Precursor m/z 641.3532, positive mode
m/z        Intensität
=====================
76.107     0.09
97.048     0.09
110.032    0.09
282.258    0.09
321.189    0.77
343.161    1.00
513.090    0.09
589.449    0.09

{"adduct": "[2M+H]+", "neutral_mass": "320.1736", "formula": "C17H24N2O4", "smiles": "O1COc2ccc(CNC(=O)NCCCC3CCCCO3)cc21", "instrument": "Bruker timsTOF Pro 2", "collision_energy": "20 eV", "ccs": "247.2"}
